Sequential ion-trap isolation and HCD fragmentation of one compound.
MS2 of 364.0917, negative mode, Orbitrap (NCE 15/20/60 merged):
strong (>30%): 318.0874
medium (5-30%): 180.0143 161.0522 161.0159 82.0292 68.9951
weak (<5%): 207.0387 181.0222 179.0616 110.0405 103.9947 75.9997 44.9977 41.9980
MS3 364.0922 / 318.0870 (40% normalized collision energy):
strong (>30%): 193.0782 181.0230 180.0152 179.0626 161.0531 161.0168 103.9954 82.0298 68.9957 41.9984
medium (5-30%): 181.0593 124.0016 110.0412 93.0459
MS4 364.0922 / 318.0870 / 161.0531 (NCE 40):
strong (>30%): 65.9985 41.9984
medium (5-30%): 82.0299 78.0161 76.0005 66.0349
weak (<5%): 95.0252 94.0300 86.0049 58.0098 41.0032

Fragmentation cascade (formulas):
C14H14F4N3O4-, minus CH2O2 gives C13H12F4N3O2-, minus C7H5F2NO gives C6H7F2N2O-
Anyone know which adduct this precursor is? [M+HCOO]-
Which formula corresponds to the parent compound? C13H13F4N3O2
SMILES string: O=C(CN1CCN(c2ccc(F)cc2)C1=O)NCC(F)(F)F
